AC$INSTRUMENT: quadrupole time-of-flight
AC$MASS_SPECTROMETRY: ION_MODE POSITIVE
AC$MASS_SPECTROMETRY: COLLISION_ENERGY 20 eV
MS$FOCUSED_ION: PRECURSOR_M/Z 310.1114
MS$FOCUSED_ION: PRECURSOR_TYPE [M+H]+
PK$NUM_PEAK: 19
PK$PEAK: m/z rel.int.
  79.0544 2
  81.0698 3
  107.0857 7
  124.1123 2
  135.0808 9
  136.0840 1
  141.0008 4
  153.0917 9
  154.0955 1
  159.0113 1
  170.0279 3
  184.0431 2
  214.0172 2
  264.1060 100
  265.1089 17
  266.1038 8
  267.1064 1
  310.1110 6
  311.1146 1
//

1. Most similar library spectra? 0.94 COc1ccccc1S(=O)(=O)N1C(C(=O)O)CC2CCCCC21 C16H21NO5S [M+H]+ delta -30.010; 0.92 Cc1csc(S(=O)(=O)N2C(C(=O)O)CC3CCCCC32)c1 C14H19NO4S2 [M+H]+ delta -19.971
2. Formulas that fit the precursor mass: C14H17FN3O2P (-0.4 ppm), C13H13F2N5O2 (+1.3 ppm), C15H19NO4S (+2.1 ppm), C6H18F3N7S2 (+7.8 ppm), C10H17F2N5O2S (-9.6 ppm); 42 CHNOPSFCl formulas within 10 ppm
3. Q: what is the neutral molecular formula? C15H19NO4S
4. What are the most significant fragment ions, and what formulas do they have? 264.1060 C14H18NO2S+; 153.0917 C9H13O2+; 141.0008 C6H5O2S+; 135.0808 C9H11O+; 107.0857 C8H11+
5. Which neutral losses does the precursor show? CH2O2 (formic acid (or H2O + CO)) to 264.1060
6. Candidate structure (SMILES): O=C(O)C1CC2CCCCC2N1S(=O)(=O)c1ccccc1
